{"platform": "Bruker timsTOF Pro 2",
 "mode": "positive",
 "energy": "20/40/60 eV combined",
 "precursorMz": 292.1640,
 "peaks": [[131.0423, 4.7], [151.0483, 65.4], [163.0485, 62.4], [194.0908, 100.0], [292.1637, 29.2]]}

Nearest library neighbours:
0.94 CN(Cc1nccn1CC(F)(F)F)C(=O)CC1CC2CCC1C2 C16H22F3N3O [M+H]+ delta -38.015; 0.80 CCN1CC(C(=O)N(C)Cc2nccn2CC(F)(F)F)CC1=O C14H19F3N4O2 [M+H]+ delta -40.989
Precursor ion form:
[M+H]+
Neutral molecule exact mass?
291.1558
Suggest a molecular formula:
C13H20F3N3O
Elucidated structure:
CN(Cc1nccn1CC(F)(F)F)C(=O)CC(C)(C)C
